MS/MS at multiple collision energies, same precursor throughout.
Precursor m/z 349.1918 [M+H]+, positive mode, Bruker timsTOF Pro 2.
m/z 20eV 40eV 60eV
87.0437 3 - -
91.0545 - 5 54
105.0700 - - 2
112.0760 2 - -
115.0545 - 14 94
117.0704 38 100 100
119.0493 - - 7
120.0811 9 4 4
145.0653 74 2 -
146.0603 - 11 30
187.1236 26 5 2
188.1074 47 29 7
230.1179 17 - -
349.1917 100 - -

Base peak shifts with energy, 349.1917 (C22H25N2O2+) first, then 117.0704 (C9H9+) at the top of the ramp.
1. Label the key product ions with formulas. 230.1179 C14H16NO2+, 188.1074 C12H14NO+, 187.1236 C12H15N2+, 146.0603 C9H8NO+, 145.0653 C10H9O+, 117.0704 C9H9+, 115.0545 C9H7+, 91.0545 C7H7+
2. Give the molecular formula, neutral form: C22H24N2O2
3. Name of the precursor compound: N-[4-(2,3-dihydro-1H-isoindol-2-yl)-4-oxobutyl]-1-phenylcyclopropane-1-carboxamide
4. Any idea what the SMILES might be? O=C(CCCNC(=O)C1(c2ccccc2)CC1)N1Cc2ccccc2C1
